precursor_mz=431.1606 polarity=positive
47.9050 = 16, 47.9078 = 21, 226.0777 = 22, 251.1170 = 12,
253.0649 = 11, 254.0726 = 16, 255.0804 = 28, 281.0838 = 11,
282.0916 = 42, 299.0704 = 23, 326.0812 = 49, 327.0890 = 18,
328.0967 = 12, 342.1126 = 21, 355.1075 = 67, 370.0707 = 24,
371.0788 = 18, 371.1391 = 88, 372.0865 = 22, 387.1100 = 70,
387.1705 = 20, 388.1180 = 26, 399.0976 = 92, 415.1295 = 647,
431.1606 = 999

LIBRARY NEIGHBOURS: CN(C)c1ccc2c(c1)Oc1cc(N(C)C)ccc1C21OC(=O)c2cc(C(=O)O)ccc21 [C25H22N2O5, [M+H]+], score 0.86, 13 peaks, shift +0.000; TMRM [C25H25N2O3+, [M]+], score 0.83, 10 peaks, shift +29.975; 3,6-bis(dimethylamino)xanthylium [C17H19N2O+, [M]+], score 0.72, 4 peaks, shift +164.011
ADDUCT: [M]+
FORMULA: C25H23N2O5+
FRAGMENTS: 415.1295 C24H19N2O5+; 387.1100 C23H17NO5+; 371.1391 C23H19N2O3+; 355.1075 C22H15N2O3+; 326.0812 C21H12NO3+
SMILES: CN(C)c1ccc2c(-c3ccc(C(=O)O)cc3C(=O)O)c3ccc(=[N+](C)C)cc-3oc2c1
NAME: 5-carboxy methylrhodamine
INSTRUMENT: Orbitrap ID-X, MSn scans merged into one pseudo-MS2
COLLISION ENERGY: merged NCE 20/40/60/75
